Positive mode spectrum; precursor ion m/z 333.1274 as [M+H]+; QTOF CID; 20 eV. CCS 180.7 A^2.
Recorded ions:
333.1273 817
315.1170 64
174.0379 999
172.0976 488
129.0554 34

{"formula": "C17H20N2O3S", "smiles": "C1N(Cc2ncc(-c3ccccc3)s2)CCC1(COC)C(=O)O"}
